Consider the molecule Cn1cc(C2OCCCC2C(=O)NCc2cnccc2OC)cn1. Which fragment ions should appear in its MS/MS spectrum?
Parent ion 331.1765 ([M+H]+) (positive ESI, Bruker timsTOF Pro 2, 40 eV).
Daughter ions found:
# large, > 30 %
92.0494 [C6H6N+]; 122.0601 [C7H8NO+]; 165.0662 [C8H9N2O2+]; 167.1183 [C9H15N2O+]
# medium, 5–30 %
95.0603 [C5H7N2+]; 108.0446 [C6H6NO+]; 121.0763 [C7H9N2+]; 149.1076 [C9H13N2+]
